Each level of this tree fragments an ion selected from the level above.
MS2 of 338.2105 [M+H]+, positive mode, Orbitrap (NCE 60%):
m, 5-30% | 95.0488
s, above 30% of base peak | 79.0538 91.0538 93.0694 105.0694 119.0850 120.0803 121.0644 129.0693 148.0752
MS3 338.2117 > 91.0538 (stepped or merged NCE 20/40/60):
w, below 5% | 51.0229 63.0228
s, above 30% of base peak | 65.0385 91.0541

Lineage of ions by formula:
C22H28NO2+ -(C15H21NO2)-> C7H7+
Elemental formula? C22H27NO2
Proposed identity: Danatrol
SMILES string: C#CC1(O)CCC2C3CCC4=Cc5oncc5CC4(C)C3CCC21C
